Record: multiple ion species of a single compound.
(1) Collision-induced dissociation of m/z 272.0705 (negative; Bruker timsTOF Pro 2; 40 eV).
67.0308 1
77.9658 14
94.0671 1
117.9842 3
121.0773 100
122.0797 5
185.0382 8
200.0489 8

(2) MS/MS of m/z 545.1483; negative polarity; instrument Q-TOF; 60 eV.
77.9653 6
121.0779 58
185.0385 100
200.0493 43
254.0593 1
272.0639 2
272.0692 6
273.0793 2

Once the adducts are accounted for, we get 273.0778 from 272.0705 as [M-H]-, 273.0778 from 545.1483 as [2M-H]-.
FORMULA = C10H15N3O4S
FRAGMENTS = from the [M-H]- precursor, 200.0489 C7H10N3O2S-, 185.0382 C7H9N2O2S-, 121.0773 C7H9N2-, 77.9658 NO2S-
SMILES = CC(NS(=O)(=O)c1cnn(CC2CC2)c1)C(=O)O
